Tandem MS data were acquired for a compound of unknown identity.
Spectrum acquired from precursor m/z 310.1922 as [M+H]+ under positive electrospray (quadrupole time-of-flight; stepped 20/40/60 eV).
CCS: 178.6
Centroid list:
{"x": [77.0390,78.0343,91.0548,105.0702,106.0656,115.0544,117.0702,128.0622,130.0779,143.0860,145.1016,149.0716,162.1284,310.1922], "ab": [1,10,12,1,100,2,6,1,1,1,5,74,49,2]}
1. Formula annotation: C19H23N3O
2. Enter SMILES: CC(NC(=O)N1CCC(Cc2ccccc2)C1)c1ccccn1
3. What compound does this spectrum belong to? 3-benzyl-N-[1-(pyridin-2-yl)ethyl]pyrrolidine-1-carboxamide
